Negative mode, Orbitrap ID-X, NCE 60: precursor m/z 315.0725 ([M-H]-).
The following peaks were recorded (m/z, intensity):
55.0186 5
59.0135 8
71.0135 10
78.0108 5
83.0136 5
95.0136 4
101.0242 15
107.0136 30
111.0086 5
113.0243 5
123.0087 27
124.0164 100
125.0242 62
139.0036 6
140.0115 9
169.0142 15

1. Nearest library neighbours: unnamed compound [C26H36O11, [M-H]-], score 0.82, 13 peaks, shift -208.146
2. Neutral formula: C13H16O9
3. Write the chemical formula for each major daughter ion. 125.0242 C6H5O3-, 124.0164 C6H4O3-, 107.0136 C6H3O2-
4. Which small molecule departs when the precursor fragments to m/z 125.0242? C7H10O6
5. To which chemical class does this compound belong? Benzoic acids and derivatives
6. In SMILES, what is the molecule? O=C(OC1COC(CO)C(O)C1O)c1cc(O)c(O)c(O)c1
7. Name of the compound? Ginnalin C
8. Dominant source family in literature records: Sapindaceae
